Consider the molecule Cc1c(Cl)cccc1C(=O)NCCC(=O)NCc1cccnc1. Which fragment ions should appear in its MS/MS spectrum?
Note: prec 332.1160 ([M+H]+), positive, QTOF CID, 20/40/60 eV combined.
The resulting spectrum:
```
89.0386 Th, 7
91.0552 Th, 4
92.0501 Th, 3
98.9993 Th, 3
109.0767 Th, 15
125.0164 Th, 61
153.0111 Th, 100
163.0873 Th, 7
224.0479 Th, 15
332.1165 Th, 46
```
